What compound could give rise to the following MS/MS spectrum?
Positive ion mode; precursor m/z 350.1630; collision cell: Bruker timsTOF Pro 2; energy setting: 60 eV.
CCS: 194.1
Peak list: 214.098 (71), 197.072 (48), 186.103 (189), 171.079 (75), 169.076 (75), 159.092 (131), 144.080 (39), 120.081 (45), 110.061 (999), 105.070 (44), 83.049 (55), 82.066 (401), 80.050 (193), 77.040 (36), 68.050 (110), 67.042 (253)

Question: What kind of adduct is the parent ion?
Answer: [M+Na]+
Question: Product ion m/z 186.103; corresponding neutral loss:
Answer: C8H10FNaO
Question: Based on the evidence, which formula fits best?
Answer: C19H22FN3O
Question: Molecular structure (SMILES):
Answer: Cc1ccc(CN(C)C(=O)NC2CCCc3ccc(F)cc32)nc1
Question: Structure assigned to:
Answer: 1-(7-fluoro-1,2,3,4-tetrahydronaphthalen-1-yl)-3-methyl-3-[(5-methylpyridin-2-yl)methyl]urea
